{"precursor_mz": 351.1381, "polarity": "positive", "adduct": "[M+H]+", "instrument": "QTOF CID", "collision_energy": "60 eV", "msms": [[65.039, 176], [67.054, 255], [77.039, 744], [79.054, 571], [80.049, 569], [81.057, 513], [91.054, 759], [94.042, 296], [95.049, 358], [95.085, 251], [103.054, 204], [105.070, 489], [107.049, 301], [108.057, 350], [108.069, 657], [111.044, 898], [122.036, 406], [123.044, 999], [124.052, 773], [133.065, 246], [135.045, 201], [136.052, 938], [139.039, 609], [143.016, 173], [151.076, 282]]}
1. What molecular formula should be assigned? C17H22N2O4S
2. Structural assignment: CCOc1cc(S(=O)(=O)Nc2cccc(C)n2)c(OCC)cc1C
